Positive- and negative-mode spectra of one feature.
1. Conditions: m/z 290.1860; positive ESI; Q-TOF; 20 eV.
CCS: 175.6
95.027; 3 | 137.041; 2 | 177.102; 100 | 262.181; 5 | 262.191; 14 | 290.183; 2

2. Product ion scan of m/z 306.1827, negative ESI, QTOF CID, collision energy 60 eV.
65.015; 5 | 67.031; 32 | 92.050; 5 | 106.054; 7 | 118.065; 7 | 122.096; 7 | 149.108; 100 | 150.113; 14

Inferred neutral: 307.1893 from 290.1860 as [M+H-H2O]+; 307.1900 from 306.1827 as [M-H]-
What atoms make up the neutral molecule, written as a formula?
C16H25N3O3
Write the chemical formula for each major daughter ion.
from the [M+H-H2O]+ precursor, 262.191 C15H24N3O+; 177.102 C10H13N2O+
Give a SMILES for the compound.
CC(C)(C)C(NC(=O)c1cnn(C2CCCCC2)c1)C(=O)O
Putative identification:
2-[(1-cyclohexyl-1H-pyrazol-4-yl)formamido]-3,3-dimethylbutanoic acid
